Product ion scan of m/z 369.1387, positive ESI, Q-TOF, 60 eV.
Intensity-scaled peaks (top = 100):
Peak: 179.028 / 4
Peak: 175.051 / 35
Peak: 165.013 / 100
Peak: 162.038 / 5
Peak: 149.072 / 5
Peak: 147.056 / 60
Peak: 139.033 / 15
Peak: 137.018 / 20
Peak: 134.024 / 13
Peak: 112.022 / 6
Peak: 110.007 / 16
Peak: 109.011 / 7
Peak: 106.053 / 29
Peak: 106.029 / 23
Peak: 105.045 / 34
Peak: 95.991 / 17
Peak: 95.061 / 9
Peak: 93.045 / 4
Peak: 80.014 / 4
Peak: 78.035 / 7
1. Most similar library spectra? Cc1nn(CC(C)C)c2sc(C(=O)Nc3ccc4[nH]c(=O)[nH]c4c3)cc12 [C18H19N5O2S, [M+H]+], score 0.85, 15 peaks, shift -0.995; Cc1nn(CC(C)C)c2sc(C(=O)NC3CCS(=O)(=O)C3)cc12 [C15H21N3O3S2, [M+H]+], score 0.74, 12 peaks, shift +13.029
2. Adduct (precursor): [M+H]+
3. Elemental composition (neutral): C19H20N4O2S
4. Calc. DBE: 12
5. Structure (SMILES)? Cc1nc2cc(NC(=O)c3cc4c(C)nn(CC(C)C)c4s3)ccc2o1
